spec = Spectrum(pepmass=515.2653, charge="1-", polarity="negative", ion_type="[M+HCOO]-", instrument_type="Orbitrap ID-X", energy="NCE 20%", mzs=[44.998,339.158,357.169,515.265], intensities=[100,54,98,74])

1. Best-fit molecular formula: C28H38O6
2. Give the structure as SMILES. CC12C=CC(=O)C=C1CCC1C2C(O)CC2(C)C1CC1OC(C3CCCCC3)OC12C(=O)CO
3. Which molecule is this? Desisobutyrylciclesonide
